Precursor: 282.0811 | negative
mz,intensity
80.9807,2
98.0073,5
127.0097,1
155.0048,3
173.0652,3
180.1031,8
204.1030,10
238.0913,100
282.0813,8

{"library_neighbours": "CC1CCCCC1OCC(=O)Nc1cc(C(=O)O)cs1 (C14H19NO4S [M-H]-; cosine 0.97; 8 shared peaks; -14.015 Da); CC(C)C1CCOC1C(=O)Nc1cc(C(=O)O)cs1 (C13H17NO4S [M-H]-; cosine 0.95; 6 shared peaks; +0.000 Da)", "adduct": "[M-H]-", "candidate_formulas": "C13H17NO4S (+1.9 ppm), C11H19F2NOS2 (+2.7 ppm), C13H14FNO5 (+9.8 ppm); 27 CHNOPSFCl formulas within 10 ppm", "formula": "C13H17NO4S", "fragments": "238.0913 C12H16NO2S-; 155.0048 C6H5NO2S-; 98.0073 C4H4NS-", "name": "5-[2-(cyclohexyloxy)acetamido]thiophene-3-carboxylic acid", "smiles": "O=C(COC1CCCCC1)Nc1cc(C(=O)O)cs1", "instrument": "Bruker timsTOF Pro 2", "collision_energy": "stepped 20/40/60 eV", "ccs": "169.1"}
